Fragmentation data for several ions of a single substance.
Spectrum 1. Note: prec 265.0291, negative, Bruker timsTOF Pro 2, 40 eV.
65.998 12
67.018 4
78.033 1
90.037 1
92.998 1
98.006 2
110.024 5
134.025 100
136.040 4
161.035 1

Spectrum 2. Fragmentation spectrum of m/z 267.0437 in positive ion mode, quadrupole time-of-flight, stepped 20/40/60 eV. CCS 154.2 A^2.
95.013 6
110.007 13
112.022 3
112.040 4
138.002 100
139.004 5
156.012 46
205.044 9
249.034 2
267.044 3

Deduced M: 266.0364 from 265.0291 as [M-H]-; 266.0364 from 267.0437 as [M+H]+.
Question: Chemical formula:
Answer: C11H10N2O4S
Question: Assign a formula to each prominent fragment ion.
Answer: from the [M-H]- precursor, 136.040 C7H6NO2-; 110.024 C5H4NO2-; 67.018 C4H3O-
Question: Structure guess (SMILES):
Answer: O=C(O)c1csc(CCNC(=O)c2ccco2)n1
